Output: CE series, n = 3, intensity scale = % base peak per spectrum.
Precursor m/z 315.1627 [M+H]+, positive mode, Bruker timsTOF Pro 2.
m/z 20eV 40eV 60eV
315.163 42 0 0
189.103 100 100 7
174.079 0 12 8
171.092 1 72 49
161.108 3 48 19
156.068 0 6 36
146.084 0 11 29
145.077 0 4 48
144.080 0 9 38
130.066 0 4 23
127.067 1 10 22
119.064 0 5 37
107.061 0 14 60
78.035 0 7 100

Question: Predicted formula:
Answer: C17H19FN4O
Question: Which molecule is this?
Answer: (3S,4S)-N-(3-fluoropyridin-2-yl)-N,4-dimethyl-1-(pyridin-2-yl)pyrrolidine-3-carboxamide
Question: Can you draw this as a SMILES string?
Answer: CC1CN(c2ccccn2)CC1C(=O)N(C)c1ncccc1F
